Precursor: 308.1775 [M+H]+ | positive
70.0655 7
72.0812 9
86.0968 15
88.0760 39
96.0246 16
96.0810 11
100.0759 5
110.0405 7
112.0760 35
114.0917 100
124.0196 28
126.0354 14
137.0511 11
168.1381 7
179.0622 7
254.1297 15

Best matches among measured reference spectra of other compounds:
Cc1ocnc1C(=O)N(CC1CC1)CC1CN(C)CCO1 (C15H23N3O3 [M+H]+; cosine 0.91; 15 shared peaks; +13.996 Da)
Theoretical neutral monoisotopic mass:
307.1696
Formulas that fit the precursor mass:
C18H26ClNO (-0.2 ppm), C16H22FN3O2 (+2.0 ppm), C15H27ClFNO2 (-3.9 ppm), C11H23ClFN7 (+4.8 ppm); 16 CHNOPSFCl formulas within 10 ppm
What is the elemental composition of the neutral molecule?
C16H22FN3O2
Determine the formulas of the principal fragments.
114.0917 C6H12NO+, 112.0760 C6H10NO+, 88.0760 C4H10NO+
How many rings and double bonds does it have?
7
In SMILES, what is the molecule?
CN1CCOC(CN(CC2CC2)C(=O)c2ccc(F)cn2)C1
MS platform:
Bruker timsTOF Pro 2
Which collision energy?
40 eV
CCS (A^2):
168.6
